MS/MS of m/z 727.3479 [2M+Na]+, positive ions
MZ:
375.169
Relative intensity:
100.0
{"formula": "C21H24N2O3", "instrument": "Bruker timsTOF Pro 2", "collision_energy": "20 eV", "ccs": "269.2"}
